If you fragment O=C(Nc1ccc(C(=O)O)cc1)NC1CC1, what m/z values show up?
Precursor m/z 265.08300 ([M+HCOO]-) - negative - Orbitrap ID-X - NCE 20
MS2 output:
TALL (30-100%) | 219.07658
MEDIUM (5-30%) | 44.99776 92.05005 136.03976 175.08694
